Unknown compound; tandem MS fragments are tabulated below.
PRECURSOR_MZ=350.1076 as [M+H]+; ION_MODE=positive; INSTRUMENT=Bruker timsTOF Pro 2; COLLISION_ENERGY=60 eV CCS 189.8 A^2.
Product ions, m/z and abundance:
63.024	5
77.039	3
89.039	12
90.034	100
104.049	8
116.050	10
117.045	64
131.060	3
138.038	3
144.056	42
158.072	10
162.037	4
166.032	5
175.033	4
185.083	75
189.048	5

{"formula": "C18H15N5OS", "smiles": "Cc1nc(Oc2ccc(-n3cncn3)cc2)c2c3c(sc2n1)CCC3"}
